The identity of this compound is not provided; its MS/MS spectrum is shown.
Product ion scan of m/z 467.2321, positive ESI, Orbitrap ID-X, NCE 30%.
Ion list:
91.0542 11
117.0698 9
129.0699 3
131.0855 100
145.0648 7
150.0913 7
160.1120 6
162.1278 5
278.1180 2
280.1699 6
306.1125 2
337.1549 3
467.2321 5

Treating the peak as [M+H]+ leaves a neutral of 467.2321 - 1.0073 = 466.2248 Da.
At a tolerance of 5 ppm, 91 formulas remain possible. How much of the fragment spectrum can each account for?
C25H31ClN6O +0.1 ppm, 97%
C24H31N6O2P +0.5 ppm, 97%
C23H27FN8O2 +1.6 ppm, 97%
C30H30N2O3 -1.8 ppm, 100%
Most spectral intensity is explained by C30H30N2O3; it sits at -1.8 ppm with RDBE 17.
Peak-by-peak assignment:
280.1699 C19H22NO+, loss of C11H9NO2
160.1120 C11H14N+, loss of C19H17NO3
150.0913 C9H12NO+, loss of C21H19NO2
145.0648 C10H9O+, loss of C20H22N2O2
131.0855 C10H11+, loss of C20H20N2O3
117.0698 C9H9+, loss of C21H22N2O3
91.0542 C7H7+, loss of C23H24N2O3; benzyl/tropylium
For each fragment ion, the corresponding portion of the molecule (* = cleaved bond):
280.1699 *C1C=CC(*)C2C(C(=O)N(C)C3CC(c4ccccc4)C3)C12
160.1120 *N(C)C1CC(c2ccccc2)C1
131.0855 *C1CC(c2ccccc2)C1
117.0698 *CC(C*)c1ccccc1
With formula C30H30N2O3, the structure that explains the spectrum is CN(C(=O)C1C2C3C=CC(C4C(=O)N(Cc5ccccc5)C(=O)C34)C12)C1CC(c2ccccc2)C1.
